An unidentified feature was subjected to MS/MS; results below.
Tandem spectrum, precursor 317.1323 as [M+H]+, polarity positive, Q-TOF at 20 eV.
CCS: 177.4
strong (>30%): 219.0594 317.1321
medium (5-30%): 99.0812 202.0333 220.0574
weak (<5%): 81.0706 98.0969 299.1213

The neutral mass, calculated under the [M+H]+ assumption, is 317.1323 - 1.0073 = 316.1250 Da.
52 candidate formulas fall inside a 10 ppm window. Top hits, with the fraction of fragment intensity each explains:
C9H22ClFN6OS +0.6 ppm, 100%
C8H22FN6O2PS +1.2 ppm, 100%
C17H20N2O2S +1.5 ppm, 100%
C10H17FN8OS +6.4 ppm, 100%
Tie-break: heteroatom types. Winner C17H20N2O2S (+1.5 ppm, RDBE 9); runner-up C10H17FN8OS needs more element kinds.
Assigned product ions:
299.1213 C17H19N2OS+, loss of water (H2O)
219.0594 C11H11N2OS+, loss of C6H10O
202.0333 C11H8NOS+, loss of C6H13NO
99.0812 C6H11O+, loss of C11H10N2OS
Fragment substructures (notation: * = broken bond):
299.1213 *CCCC(*)(C)CNC(=O)c1csc(-c2ccccc2C)n1
219.0594 *NC(=O)c1csc(-c2ccccc2C)n1
202.0333 *C(=O)c1csc(-c2ccccc2C)n1
99.0812 *CC1(C)CCCO1
Answer: N-[(2-methyloxolan-2-yl)methyl]-2-(2-methylphenyl)-1,3-thiazole-4-carboxamide; C17H20N2O2S; Cc1ccccc1-c1nc(C(=O)NCC2(C)CCCO2)cs1
